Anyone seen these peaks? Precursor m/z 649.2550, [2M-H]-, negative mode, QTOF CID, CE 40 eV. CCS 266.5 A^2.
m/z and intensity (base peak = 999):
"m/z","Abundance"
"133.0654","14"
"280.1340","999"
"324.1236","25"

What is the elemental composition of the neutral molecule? C19H19NO4. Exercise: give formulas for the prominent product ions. 280.1340 C18H18NO2-. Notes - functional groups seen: carboxylic acid, amide, benzene ring. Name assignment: 2-[3-(2-methyl-2,3-dihydro-1-benzofuran-5-amido)phenyl]propanoic acid. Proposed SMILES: CC1Cc2cc(C(=O)Nc3cccc(C(C)C(=O)O)c3)ccc2O1.
